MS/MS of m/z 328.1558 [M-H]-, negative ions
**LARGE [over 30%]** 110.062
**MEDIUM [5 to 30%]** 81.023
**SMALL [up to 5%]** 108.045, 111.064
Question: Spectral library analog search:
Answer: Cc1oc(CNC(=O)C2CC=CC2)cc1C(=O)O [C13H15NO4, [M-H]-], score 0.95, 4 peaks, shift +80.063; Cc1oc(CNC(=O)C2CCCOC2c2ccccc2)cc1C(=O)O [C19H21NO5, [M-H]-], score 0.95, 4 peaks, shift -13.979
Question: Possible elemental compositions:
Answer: C19H23NO4 (+1.1 ppm), C14H26F3NO2S (-1.7 ppm), C10H28N5O3PS (-6.0 ppm), C11H24FN3O7 (+9.9 ppm); 37 CHNOPSFCl formulas within 10 ppm
Question: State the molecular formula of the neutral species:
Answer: C19H23NO4
Question: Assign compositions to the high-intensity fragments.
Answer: 110.062 C6H8NO-
Question: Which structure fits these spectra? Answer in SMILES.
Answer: CCC(C)C(C(=O)NCc1cc(C(=O)O)c(C)o1)c1ccccc1
Question: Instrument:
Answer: Bruker timsTOF Pro 2
Question: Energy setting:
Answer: 40 eV
Question: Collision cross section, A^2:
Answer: 193.4
